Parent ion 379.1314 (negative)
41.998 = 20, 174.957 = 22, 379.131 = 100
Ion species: [M-H]-
What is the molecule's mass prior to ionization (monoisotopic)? 380.1372
MolecularFormula: C21H20N2O5
What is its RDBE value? 13
Report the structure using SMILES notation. CC1=C(C(=O)OCCc2ccccc2)C(c2ccc3c(c2)OCO3)NC(=O)N1
MS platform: Orbitrap ID-X
Collision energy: NCE 20%
